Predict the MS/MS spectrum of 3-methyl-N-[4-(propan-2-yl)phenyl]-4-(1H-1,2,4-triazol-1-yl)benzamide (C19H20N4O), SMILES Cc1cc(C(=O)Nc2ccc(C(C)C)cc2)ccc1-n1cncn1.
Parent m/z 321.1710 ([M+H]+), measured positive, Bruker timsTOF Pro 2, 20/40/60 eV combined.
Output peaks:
<5%: 77.0388 90.0464 91.0540 132.0447 158.0715 226.1238
5-30%: 89.0388 104.0502 120.0813 131.0608 132.0680 133.0760 159.0697 186.0671 279.1252
>30%: 321.1716
Collision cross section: 197.7
